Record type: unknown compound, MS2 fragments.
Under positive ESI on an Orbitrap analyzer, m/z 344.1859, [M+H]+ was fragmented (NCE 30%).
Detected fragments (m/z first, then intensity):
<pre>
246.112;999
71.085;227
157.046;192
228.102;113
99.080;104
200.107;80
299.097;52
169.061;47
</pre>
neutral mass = 343.1784
precursor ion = C20H26NO4+
fragments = 246.112 C14H16NO3+, 228.102 C14H14NO2+, 71.085 C5H11+
formula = C20H25NO4
rdbe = 9
groups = ester, imide, benzene ring
smiles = C1(=O)C2CCCCC2C(=O)N1c1ccccc1OC(=O)CCCCC
